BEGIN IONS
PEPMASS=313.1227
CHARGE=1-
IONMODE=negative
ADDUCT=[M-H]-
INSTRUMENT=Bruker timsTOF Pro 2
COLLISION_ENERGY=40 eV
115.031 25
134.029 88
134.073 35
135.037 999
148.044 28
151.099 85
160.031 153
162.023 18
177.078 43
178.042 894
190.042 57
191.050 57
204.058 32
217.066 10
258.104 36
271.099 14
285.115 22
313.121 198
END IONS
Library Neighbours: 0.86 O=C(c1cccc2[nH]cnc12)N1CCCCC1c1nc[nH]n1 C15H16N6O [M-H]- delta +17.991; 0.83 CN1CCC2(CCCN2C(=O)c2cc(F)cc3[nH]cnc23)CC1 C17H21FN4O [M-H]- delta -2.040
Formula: C15H15FN6O
Fragments: 190.042 C9H5FN3O-, 178.042 C8H5FN3O-, 177.078 C8H9N4O-, 160.031 C8H3FN3-, 151.099 C7H11N4-, 135.037 C7H4FN2-, 134.073 C7H8N3-, 134.029 C7H3FN2-
Groups: amide, benzene ring, piperidine, imidazole, aryl fluoride
Smiles: O=C(c1cc(F)cc2[nH]cnc12)N1CCCCC1c1nc[nH]n1
